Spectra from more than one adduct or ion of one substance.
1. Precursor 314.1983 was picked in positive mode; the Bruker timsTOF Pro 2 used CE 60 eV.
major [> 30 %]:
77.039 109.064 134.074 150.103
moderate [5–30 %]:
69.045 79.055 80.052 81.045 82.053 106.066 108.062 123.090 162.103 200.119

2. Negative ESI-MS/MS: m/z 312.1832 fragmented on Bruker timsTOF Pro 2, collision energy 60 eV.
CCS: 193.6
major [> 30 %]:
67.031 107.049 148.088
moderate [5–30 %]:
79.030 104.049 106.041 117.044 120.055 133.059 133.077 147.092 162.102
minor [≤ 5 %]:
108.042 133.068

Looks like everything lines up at 313.1910 from 314.1983 as [M+H]+, 313.1905 from 312.1832 as [M-H]- neutral.
Formula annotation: C17H23N5O. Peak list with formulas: from the [M-H]- precursor, 162.102 C9H12N3-; 106.041 C5H4N3-; 104.049 C7H6N-; 79.030 C4H3N2-; 67.031 C3H3N2-. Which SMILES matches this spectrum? OC1CC(Cn2cccn2)CC1Nc1cc(CC2CC2)ncn1.
